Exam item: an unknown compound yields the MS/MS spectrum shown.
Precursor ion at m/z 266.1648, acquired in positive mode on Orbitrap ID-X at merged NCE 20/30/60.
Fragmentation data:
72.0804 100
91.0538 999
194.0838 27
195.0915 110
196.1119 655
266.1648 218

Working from [M+H]+: M = 266.1648 - 1.0073 = 265.1575 Da.
Against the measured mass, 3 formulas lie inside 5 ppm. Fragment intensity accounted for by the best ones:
C7H17F2N9 +0.1 ppm, 46%
C9H23N5O2S +1.0 ppm, 5%
C17H19N3 -1.4 ppm, 100%
Top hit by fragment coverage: C17H19N3 [-1.4 ppm, RDBE 10]
Proposed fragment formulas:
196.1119 C14H14N+, loss of C3H6N2
91.0538 C7H7+, loss of C10H13N3; benzyl/tropylium
These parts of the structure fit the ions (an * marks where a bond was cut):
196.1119 *CN(Cc1ccccc1)c1ccccc1
91.0538 *Cc1ccccc1
Taken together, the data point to antazoline (C17H19N3; c1ccc(CN(CC2=NCCN2)c2ccccc2)cc1).
